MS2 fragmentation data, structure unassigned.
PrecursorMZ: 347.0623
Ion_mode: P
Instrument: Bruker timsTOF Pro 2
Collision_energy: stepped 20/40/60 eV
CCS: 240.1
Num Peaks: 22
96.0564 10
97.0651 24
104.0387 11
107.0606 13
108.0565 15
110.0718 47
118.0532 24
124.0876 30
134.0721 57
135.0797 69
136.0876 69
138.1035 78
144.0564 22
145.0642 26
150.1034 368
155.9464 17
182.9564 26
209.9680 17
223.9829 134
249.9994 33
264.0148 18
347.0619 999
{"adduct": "[M+H]+", "formula": "C14H15BrN6", "rdbe": "10", "smiles": "Cn1cnnc1C1CCCN(c2ncc(Br)cc2C#N)C1"}
